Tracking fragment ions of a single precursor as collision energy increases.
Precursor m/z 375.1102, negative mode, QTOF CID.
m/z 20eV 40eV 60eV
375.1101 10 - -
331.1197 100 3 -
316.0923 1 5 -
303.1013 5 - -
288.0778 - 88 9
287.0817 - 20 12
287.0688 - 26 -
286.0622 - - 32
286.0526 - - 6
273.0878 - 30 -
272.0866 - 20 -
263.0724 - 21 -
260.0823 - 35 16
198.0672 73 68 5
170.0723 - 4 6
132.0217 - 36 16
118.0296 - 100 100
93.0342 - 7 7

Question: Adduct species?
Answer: [M-H]-
Question: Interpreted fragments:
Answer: 331.1197 C19H15N4O2-, 288.0778 C17H10N3O2-, 272.0866 C17H10N3O-
Question: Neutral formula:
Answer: C20H16N4O4
Question: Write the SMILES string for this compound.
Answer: COc1ccc(-c2nn3c(CCC(=O)O)nc4ccccc4c3nc2=O)cc1
Question: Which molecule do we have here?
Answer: 3-[3-(4-methoxyphenyl)-2-oxo-2H-[1,2,4]triazino[2,3-c]quinazolin-6-yl]propanoic acid
